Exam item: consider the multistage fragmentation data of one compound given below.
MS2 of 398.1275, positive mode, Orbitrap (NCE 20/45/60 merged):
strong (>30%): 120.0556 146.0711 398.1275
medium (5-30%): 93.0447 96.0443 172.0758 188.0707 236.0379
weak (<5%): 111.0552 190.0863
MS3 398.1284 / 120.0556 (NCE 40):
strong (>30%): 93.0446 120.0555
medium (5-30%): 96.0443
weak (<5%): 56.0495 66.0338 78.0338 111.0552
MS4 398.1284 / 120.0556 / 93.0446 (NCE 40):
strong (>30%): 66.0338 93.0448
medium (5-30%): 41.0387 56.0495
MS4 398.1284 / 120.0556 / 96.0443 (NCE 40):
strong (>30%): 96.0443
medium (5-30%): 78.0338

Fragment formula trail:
C19H20N5O3S+, minus C13H14N2O3S gives C6H6N3+, minus CHN gives C5H5N2+
adduct	[M+H]+
formula	C19H19N5O3S
smiles	c1c(S(=O)(=O)NC(C)c2nnc3ccccn23)cc2c3c1CCCN3C(=O)C2
